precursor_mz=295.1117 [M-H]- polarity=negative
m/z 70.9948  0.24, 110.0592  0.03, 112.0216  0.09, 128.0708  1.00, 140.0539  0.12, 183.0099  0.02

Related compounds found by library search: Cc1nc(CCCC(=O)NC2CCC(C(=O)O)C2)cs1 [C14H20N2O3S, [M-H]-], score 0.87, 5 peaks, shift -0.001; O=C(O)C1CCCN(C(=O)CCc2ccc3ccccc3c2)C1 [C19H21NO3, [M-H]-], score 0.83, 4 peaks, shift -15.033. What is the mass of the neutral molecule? 296.1195. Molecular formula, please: C14H20N2O3S. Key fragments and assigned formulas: 140.0539 C7H10NS-; 128.0708 C6H10NO2-; 112.0216 C5H6NS-. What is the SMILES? Cc1nc(CCCC(=O)N2CCC(C(=O)O)CC2)cs1. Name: 1-[4-(2-methyl-1,3-thiazol-4-yl)butanoyl]piperidine-4-carboxylic acid. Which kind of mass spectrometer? Bruker timsTOF Pro 2. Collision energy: 40 eV. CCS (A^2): 186.1.
